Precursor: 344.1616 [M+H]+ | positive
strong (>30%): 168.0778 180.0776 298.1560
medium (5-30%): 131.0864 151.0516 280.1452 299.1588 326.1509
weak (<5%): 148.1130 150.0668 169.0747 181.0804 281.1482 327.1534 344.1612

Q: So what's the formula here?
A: C18H21N3O4
Q: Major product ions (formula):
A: 326.1509 C18H20N3O3+; 298.1560 C17H20N3O2+; 280.1452 C17H18N3O+; 180.0776 C8H10N3O2+; 168.0778 C7H10N3O2+; 151.0516 C7H7N2O2+; 148.1130 C10H14N+; 131.0864 C10H11+
Q: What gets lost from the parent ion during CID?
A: H2O (water) to 326.1509; CH2O2 (formic acid (or H2O + CO)) to 298.1560
Q: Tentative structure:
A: CCC(CNC(=O)c1c(C)c(C)n[nH]c1=O)(C(=O)O)c1ccccc1
Q: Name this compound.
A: 2-{[(5,6-dimethyl-3-oxo-2,3-dihydropyridazin-4-yl)formamido]methyl}-2-phenylbutanoic acid
Q: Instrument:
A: Bruker timsTOF Pro 2
Q: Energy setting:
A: 20 eV
Q: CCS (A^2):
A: 175.9
